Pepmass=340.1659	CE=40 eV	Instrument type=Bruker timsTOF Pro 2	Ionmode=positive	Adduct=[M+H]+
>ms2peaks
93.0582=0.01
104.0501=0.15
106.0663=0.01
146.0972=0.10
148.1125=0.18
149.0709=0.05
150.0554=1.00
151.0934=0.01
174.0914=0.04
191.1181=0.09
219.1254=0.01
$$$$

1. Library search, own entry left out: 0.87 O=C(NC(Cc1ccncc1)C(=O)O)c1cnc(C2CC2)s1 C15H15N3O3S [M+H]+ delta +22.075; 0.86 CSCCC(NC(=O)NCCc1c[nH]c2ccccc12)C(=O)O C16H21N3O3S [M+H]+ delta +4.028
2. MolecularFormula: C19H21N3O3
3. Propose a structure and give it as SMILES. O=C(NC(Cc1ccncc1)C(=O)O)c1cccc(N2CCCC2)c1
